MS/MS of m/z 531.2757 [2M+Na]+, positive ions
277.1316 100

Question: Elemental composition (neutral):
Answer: C16H18N2O
Question: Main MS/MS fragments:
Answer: 277.1316 C16H18N2NaO+
Question: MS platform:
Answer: Bruker timsTOF Pro 2
Question: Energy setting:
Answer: 20 eV
Question: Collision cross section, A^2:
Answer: 230.8
